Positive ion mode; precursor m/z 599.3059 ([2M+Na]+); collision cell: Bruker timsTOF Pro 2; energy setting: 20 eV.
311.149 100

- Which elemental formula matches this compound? C15H20N4O2
- Determine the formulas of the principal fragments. 311.149 C15H20N4NaO2+
